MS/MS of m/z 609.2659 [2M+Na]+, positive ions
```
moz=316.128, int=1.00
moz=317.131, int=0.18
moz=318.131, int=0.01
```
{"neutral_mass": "293.1376", "formula": "C14H19N3O4", "instrument": "Bruker timsTOF Pro 2", "collision_energy": "stepped 20/40/60 eV", "ccs": "228.2"}
